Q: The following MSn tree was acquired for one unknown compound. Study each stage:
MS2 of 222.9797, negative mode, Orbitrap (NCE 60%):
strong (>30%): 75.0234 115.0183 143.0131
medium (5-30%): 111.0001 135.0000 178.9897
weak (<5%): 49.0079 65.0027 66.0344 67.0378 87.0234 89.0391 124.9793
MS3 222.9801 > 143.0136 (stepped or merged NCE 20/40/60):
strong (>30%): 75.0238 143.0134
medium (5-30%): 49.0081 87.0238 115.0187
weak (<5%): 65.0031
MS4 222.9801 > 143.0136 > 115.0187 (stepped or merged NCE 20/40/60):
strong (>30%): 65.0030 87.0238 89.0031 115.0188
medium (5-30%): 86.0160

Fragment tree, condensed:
C10H4ClO4- -(CHClO2)-> C9H3O2- -(CO)-> C8H3O-
1. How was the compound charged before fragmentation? [M-H]-
2. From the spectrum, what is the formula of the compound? C10H5ClO4
3. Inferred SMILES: O=C(O)c1cc(=O)c2ccc(Cl)cc2o1
